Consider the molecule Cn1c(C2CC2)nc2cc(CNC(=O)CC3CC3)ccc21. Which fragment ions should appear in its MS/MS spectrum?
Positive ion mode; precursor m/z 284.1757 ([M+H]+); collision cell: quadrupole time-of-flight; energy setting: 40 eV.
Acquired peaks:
145.076;56
159.090;52
170.085;106
171.093;460
173.107;117
184.098;31
185.108;740
186.116;1000
200.119;700
213.102;30
228.114;236
284.176;378
CCS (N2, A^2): 176.7
